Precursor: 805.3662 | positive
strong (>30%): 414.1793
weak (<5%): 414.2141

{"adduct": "[2M+Na]+", "formula": "C23H25N3O3", "precursor_ion": "C46H50N6NaO6+", "instrument": "Bruker timsTOF Pro 2", "collision_energy": "40 eV", "ccs": "282.5"}
